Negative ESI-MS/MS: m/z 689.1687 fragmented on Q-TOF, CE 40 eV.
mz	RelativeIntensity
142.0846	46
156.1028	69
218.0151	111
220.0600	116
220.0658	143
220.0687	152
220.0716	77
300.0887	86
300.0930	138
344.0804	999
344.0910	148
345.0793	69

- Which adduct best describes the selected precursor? [2M-H]-
- Deduce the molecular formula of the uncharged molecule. C14H19NO7S
- Fragment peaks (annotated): 344.0804 C14H18NO7S-; 220.0658 C8H14NO4S-
- Translate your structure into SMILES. C(=O)(OC)c1cc(S(=O)(=O)N2CCC(CC(=O)O)CC2)oc1C
